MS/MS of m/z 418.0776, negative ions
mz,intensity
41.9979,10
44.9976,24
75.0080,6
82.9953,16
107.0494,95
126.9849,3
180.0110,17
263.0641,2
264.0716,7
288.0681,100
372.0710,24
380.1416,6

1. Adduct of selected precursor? [M+HCOO]-
2. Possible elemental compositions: C13H12N9O3P (-1.8 ppm), C11H15N7O6S (-2.8 ppm), C11H12FN7O7 (+3.1 ppm), C19H19NO3S2 (-3.3 ppm); 72 CHNOPSFCl formulas within 5 ppm
3. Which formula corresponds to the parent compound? C19H19NO3S2
4. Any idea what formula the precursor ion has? C20H20NO5S2-
5. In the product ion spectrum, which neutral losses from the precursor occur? CH2O2 (formic acid from the adduct) to 372.0710
6. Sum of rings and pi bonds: 11
7. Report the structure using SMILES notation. Cc1ccccc1OCC(=O)NCC(O)(c1cccs1)c1cccs1
8. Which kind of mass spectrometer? Orbitrap ID-X
9. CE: NCE 15/20/60 merged
